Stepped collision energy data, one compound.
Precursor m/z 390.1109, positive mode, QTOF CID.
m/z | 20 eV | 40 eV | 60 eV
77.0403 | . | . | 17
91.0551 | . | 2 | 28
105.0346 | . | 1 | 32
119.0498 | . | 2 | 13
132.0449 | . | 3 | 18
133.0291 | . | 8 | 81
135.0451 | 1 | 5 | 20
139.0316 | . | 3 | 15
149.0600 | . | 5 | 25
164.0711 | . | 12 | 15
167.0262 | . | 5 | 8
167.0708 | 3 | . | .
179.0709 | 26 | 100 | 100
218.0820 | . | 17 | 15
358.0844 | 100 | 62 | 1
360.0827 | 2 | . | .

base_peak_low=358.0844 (C19H17ClNO4+); base_peak_high=179.0709 (C10H11O3+)
Adduct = [M+H]+
Fragments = 358.0844 C19H17ClNO4+; 218.0820 C12H12NO3+; 179.0709 C10H11O3+; 164.0711 C9H10NO2+; 149.0600 C9H9O2+; 139.0316 C8H8Cl+; 135.0451 C8H7O2+; 133.0291 C8H5O2+
Formula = C20H20ClNO5
Smiles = O=C(NCc1ccc(OC)c(C(=O)OC)c1)C1COc2ccc(Cl)cc2C1
